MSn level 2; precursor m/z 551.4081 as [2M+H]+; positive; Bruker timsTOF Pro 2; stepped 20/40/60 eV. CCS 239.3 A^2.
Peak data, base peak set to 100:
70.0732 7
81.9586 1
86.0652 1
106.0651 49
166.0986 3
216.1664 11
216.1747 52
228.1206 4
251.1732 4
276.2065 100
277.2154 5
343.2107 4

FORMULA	C16H25N3O
GROUPS	aniline nitrogen, urea, benzene ring
SMILES	CC1CCCCC1CNc1ccc(CNC(N)=O)cc1
